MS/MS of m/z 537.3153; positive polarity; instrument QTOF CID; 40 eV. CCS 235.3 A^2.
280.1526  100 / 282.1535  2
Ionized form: [2M+Na]+
Deduce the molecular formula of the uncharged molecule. C13H23NO4
What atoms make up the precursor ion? C26H46N2NaO8+
Assigned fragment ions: 280.1526 C13H23NNaO4+
